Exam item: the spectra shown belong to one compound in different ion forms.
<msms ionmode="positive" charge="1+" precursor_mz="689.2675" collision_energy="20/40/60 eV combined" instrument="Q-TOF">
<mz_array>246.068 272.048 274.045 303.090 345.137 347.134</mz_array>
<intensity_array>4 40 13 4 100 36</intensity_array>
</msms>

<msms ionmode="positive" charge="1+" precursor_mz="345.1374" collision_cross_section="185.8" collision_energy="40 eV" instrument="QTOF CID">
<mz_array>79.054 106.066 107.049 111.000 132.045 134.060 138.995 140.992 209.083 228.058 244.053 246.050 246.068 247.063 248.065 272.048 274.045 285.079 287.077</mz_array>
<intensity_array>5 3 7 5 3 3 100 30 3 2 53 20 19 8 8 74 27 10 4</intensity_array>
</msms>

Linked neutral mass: 344.1301 from 689.2675 as [2M+H]+; 344.1301 from 345.1374 as [M+H]+
{"formula": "C19H21ClN2O2", "fragments": "from the [2M+H]+ precursor, 345.137 C19H22ClN2O2+, 303.090 C16H16ClN2O2+, 272.048 C15H11ClNO2+, 246.068 C14H13ClNO+", "smiles": "Cc1ccc(NC(=O)c2ccccc2Cl)cc1C(=O)N(C)C(C)C"}
